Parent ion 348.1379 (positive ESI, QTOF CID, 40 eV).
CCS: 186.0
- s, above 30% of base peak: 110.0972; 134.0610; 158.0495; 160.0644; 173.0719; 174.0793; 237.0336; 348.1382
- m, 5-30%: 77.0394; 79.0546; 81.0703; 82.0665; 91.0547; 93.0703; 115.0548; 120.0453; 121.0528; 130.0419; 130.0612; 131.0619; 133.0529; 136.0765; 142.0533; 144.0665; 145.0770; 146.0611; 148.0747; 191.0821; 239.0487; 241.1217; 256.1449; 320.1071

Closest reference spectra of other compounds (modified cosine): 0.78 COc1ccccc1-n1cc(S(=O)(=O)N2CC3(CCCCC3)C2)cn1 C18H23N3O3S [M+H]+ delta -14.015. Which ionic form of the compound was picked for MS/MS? [M+H]+. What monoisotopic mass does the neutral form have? 347.1304. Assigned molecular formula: C17H21N3O3S. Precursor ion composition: C17H22N3O3S+. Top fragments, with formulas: 237.0336 C10H9N2O3S+, 174.0793 C10H10N2O+, 173.0719 C10H9N2O+, 160.0644 C9H8N2O+, 110.0972 C7H12N+. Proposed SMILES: c1ccc(-n2cc(S(=O)(=O)N3CCC4(CCC4)C3)cn2)c(OC)c1.
